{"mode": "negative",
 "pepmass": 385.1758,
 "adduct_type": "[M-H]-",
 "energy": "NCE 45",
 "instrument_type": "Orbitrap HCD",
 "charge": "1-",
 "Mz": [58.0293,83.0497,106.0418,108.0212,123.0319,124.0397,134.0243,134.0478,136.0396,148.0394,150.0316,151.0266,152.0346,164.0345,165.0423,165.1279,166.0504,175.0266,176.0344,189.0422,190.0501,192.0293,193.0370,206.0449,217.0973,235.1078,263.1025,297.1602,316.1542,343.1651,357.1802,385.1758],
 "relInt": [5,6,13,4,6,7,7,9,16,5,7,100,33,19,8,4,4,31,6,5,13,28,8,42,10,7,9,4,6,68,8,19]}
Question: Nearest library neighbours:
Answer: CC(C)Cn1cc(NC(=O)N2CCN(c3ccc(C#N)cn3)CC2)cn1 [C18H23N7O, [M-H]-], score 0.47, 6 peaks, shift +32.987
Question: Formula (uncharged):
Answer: C21H26N2O5
Question: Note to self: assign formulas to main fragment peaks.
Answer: 343.1651 C19H23N2O4-; 206.0449 C10H8NO4-; 175.0266 C9H5NO3-; 152.0346 C7H6NO3-; 151.0266 C7H5NO3-
Question: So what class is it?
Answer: Benzoxazinones
Question: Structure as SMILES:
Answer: COc1ccc(CC(C)(C)NCC(O)c2cc(O)cc3c2OCC(=O)N3)cc1
Question: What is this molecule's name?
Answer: Olodaterol
